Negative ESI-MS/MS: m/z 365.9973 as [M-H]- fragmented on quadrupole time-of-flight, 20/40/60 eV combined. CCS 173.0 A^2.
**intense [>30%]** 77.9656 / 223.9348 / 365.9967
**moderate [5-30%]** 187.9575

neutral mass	367.0048
precursor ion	C13H14Cl2NO5S-
fragments	223.9348 C6H4Cl2NO2S-, 187.9575 C6H3ClNO2S-, 77.9656 NO2S-
formula	C13H15Cl2NO5S
rdbe	6
groups	carboxylic acid; sulfonamide; benzene ring; aryl chloride
smiles	O=C(O)C1(CNS(=O)(=O)c2c(Cl)cccc2Cl)CCOCC1
